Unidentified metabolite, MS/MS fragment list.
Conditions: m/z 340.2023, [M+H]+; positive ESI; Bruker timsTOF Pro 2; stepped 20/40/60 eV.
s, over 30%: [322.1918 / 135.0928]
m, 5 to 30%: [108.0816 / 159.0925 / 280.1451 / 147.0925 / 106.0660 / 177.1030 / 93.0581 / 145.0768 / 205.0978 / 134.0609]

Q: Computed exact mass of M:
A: 339.1947
Q: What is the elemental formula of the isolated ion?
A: C20H26N3O2+
Q: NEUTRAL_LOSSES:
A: H2O (water) to 322.1918
Q: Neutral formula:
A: C20H25N3O2
Q: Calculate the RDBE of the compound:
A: 10
Q: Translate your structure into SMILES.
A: C(C)(=O)Nc1ccc(C)cc1NCC(=O)N(c1ccccc1)C(C)C
